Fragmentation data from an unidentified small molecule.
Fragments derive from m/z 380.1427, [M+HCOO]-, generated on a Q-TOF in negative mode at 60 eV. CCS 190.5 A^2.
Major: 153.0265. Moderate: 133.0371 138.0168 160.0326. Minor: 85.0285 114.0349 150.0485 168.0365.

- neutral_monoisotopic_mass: 335.1445
- Loss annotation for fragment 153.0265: C11H17NO4
- State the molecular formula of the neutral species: C17H19F2N3O2
- RDB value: 9
- Structure, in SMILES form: N#Cc1cc(F)c(N2CCC(C3OCCC3C(N)=O)CC2)c(F)c1
